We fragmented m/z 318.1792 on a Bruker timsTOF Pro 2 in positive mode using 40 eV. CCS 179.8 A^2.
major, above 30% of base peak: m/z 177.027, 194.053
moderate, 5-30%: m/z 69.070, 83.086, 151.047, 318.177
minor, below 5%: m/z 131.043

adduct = [M+H]+
precursor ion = C15H23F3N3O+
fragments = 194.053 C6H7F3N3O+; 177.027 C6H4F3N2O+; 151.047 C5H6F3N2+; 83.086 C6H11+; 69.070 C5H9+
formula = C15H22F3N3O
rdbe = 5
smiles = CC1(C)CCCC1CCNC(=O)c1cnn(CC(F)(F)F)c1
